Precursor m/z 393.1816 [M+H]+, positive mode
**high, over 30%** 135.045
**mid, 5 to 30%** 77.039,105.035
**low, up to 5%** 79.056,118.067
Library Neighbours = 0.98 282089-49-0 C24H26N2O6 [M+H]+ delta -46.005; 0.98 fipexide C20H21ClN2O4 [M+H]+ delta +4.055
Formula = C23H24N2O4
Smiles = C1Oc2ccc(CN(C(=O)c3ccc4c(c3)CCC(=O)N4)C3CCCC3)cc2O1
Instrument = Bruker timsTOF Pro 2
Collision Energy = 60 eV
Ccs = 200.3
